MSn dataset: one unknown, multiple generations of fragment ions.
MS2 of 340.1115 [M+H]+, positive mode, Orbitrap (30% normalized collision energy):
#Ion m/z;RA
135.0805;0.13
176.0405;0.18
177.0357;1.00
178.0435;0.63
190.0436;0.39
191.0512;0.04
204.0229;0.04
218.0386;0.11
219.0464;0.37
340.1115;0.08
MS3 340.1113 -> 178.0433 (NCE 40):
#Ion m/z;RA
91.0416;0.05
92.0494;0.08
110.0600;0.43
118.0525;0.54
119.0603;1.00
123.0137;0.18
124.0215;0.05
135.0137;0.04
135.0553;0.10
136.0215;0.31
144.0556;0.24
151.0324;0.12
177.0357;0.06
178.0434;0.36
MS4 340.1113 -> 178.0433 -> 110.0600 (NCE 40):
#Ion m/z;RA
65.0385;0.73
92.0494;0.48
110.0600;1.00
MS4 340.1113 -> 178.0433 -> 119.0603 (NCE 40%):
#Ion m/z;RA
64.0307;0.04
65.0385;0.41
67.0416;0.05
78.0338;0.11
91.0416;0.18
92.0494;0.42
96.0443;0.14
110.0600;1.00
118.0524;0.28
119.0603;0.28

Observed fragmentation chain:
C18H18N3O2S+ -(C10H10O2)-> C8H8N3S+ -(CHNS)-> C7H7N2+
Q: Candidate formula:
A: C18H17N3O2S
Q: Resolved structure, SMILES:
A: c1cc(C)cc(C)c1OCC(=O)Nc1ncc(-c2ccccn2)s1
